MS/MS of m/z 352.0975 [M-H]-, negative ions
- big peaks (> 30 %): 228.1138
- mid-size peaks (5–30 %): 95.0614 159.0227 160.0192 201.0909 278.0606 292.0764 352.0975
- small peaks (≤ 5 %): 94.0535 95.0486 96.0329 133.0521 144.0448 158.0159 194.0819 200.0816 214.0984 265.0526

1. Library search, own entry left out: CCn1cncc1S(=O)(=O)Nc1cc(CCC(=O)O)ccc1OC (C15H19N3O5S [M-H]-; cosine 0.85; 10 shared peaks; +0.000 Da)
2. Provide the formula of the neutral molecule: C15H19N3O5S
3. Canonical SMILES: COc1ccc(CCC(=O)O)cc1NS(=O)(=O)c1cnc(C)n1C
4. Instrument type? Bruker timsTOF Pro 2
5. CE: 40 eV
6. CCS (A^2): 173.9
